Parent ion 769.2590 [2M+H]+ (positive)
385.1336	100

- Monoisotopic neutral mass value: 384.1256
- Elemental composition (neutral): C19H20N4O3S
- MS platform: Bruker timsTOF Pro 2
- Collision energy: 20/40/60 eV combined
- Collision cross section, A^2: 266.9
